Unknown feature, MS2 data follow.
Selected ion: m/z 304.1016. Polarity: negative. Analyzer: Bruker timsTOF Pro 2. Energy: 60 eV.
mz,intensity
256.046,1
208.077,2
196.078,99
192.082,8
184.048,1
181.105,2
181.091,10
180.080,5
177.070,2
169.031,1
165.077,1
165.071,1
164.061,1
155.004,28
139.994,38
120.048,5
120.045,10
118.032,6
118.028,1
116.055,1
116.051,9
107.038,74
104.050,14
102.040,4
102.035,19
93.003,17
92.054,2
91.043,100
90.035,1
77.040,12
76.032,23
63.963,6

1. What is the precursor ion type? [M-H]-
2. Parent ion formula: C16H18NO3S-
3. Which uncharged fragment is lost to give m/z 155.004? C10H13O
4. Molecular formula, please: C16H19NO3S
5. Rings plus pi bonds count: 8
6. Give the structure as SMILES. CCS(=O)(=O)c1ccc(NCc2ccccc2CO)cc1
